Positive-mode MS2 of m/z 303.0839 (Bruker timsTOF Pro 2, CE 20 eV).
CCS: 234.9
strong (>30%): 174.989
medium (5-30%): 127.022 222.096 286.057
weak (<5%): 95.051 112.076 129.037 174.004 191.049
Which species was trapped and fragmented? [M+H]+. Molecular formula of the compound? C12H18N2O3S2. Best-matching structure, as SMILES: Cc1cc(S(=O)(=O)NC2CCCC2C(N)=O)sc1C.
